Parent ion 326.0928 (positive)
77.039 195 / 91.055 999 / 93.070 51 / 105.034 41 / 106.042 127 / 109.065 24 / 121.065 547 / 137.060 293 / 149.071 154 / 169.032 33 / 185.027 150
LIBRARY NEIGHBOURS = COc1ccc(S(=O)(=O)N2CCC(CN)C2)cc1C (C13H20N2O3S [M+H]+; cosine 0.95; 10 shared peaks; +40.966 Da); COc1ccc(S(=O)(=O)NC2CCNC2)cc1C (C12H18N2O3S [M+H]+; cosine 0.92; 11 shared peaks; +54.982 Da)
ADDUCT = [M+H]+
CANDIDATE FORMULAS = C7H18F3N5O2S2 (+0.4 ppm), C12H15N5O4S (+3.2 ppm), C10H12FN9OS (-4.4 ppm), C12H15F4N3OS (-5.1 ppm), C7H19ClF2N5O3P (-8.3 ppm); 66 CHNOPSFCl formulas within 10 ppm
FORMULA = C12H15N5O4S
FRAGMENTS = 185.027 C8H9O3S+, 121.065 C8H9O+, 93.070 C7H9+, 91.055 C7H7+, 77.039 C6H5+
SMILES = CNC(=O)c1nn[nH]c1NS(=O)(=O)c1ccc(OC)c(C)c1
NAME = 5-(4-methoxy-3-methylbenzenesulfonamido)-N-methyl-1H-1,2,3-triazole-4-carboxamide
INSTRUMENT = Bruker timsTOF Pro 2
COLLISION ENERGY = 40 eV
